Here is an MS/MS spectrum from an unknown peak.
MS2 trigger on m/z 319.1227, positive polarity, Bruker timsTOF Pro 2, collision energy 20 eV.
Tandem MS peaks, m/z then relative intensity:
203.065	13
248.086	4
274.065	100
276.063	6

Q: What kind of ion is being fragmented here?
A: [M+H]+
Q: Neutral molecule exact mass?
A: 318.1150
Q: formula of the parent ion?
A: C15H19N4O2S+
Q: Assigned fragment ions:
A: 274.065 C13H12N3O2S+, 248.086 C12H14N3OS+, 203.065 C11H11N2S+
Q: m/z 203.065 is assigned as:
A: C11H11N2S+
Q: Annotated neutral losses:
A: C2H7N (dimethylamine or ethylamine) to 274.065
Q: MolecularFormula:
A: C15H18N4O2S
Q: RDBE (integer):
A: 9
Q: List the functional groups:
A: amide; aniline nitrogen; urea; benzene ring; thiazole
Q: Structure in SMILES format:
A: c1c(NCC(=O)NC(=O)NCC)cccc1-c1nc(C)cs1
